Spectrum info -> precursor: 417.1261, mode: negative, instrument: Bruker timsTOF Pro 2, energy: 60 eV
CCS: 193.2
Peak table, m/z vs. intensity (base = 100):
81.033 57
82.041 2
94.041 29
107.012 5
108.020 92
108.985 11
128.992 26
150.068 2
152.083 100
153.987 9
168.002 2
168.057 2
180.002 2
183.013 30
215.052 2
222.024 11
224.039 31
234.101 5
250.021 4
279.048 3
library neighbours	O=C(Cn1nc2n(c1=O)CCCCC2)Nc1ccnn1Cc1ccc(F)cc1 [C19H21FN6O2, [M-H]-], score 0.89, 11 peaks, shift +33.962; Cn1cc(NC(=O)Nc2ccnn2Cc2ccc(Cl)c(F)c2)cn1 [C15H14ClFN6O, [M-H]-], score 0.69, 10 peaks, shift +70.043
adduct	[M-H]-
neutral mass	418.1320
formula	C19H20ClFN6O2
fragments	224.039 C10H8ClFN3-; 152.083 C7H10N3O-; 128.992 C6H3ClF-; 108.020 C4H2N3O-; 94.041 C4H4N3-
smiles	O=C(Cn1nc2n(c1=O)CCCCC2)Nc1ccnn1Cc1ccc(Cl)c(F)c1
